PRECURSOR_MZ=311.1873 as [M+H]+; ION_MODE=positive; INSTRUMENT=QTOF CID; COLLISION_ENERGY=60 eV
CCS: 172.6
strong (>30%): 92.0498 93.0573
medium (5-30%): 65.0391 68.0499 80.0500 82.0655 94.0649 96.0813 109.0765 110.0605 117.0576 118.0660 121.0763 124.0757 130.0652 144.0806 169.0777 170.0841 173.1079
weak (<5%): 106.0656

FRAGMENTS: 96.0813 C6H10N+; 93.0573 C6H7N+; 92.0498 C6H6N+
FORMULA: C18H22N4O
RDBE: 10
GROUPS: amide, tertiary amine, pyridine, piperidine
SMILES: Cc1cccc(NC(=O)C2CCN(Cc3ccccn3)CC2)n1
